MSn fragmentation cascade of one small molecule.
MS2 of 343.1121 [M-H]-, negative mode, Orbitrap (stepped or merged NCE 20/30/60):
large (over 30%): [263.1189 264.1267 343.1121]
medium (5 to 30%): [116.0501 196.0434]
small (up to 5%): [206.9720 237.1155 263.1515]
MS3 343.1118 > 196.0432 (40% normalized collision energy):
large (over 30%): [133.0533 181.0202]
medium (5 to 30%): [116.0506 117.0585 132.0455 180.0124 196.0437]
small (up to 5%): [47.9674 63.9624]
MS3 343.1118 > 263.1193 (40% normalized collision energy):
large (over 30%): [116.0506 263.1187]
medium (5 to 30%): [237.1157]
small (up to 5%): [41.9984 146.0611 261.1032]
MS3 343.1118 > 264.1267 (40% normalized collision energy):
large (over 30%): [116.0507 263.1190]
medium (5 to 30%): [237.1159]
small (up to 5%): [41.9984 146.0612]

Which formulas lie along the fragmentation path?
C18H19N2O3S- -(C9H9NO)-> C9H10NO2S-
C18H19N2O3S- -(CH4O2S)-> C17H15N2O-
C18H19N2O3S- -(CH3O2S)-> C17H16N2O-
FORMULA	C18H20N2O3S
SMILES	CCc1ccc(NC(=O)c2ccc3c(c2)CCN3S(C)(=O)=O)cc1
